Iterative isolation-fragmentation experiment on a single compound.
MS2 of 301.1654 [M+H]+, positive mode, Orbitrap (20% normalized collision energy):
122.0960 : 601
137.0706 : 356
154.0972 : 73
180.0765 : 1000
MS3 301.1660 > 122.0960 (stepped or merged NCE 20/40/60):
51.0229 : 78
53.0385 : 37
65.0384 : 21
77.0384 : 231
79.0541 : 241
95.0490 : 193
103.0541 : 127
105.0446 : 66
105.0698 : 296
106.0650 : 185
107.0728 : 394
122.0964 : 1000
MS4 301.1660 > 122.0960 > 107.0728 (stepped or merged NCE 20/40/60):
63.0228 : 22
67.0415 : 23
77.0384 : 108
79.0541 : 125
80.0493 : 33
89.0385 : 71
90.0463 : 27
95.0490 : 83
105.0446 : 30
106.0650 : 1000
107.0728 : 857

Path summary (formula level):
C16H21N4O2+ -(C8H9N3O2)-> C8H12N+ -(CH3)-> C7H9N+
{"formula": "C16H20N4O2", "smiles": "Cc1ccc(NC(=O)NCCCn2ncccc2=O)c(C)c1"}
